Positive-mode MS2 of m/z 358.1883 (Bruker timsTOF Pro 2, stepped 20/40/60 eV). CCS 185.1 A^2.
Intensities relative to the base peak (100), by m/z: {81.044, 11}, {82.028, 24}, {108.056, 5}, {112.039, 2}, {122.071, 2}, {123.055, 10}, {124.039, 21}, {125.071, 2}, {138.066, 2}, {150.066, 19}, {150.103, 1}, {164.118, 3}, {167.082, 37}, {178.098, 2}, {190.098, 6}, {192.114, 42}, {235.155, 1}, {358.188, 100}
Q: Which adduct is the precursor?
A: [M+H]+
Q: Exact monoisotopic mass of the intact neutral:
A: 357.1801
Q: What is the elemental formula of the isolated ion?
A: C18H24N5O3+
Q: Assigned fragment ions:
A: 192.114 C10H14N3O+; 167.082 C8H11N2O2+; 150.066 C7H8N3O+; 124.039 C6H6NO2+; 82.028 C4H4NO+
Q: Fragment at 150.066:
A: C7H8N3O+
Q: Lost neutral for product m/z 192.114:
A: C8H10N2O2
Q: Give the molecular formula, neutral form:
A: C18H23N5O3
Q: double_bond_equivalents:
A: 10
Q: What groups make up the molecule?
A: amide, aniline nitrogen, morpholine, pyrrolidine, pyrimidine
Q: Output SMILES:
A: o1nc(C)c(C(=O)N2CCOC(c3ccnc(N4CCCC4)n3)C2)c1C
